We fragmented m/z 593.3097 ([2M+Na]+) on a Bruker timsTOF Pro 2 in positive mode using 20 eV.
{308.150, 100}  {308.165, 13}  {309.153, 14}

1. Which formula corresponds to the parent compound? C15H19N5O
2. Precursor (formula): C30H38N10NaO2+
